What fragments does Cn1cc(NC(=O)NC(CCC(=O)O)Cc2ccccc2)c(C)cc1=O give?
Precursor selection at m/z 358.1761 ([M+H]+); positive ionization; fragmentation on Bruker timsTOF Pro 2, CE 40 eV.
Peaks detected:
• 117.0703/5 = C9H9+
• 139.0869/7 = C7H11N2O+
• 165.0666/100 = C8H9N2O2+
